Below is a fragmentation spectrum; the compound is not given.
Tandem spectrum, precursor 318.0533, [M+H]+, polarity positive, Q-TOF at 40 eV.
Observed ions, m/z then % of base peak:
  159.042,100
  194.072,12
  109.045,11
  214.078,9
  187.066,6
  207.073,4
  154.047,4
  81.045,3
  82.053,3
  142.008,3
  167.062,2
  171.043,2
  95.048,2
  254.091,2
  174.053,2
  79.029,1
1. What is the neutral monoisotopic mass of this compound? 317.0446
2. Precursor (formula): C12H11F3N3O2S+
3. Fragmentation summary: 159.042 C8H6F3+, 81.045 C4H5N2+
4. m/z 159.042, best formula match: C8H6F3+
5. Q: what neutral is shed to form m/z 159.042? C4H5N3O2S
6. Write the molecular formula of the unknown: C12H10F3N3O2S
7. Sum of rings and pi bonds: 8
8. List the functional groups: sulfonamide, benzene ring, trifluoromethyl
9. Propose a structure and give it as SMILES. O=S(=O)(Cc1ccccc1C(F)(F)F)Nc1cnccn1
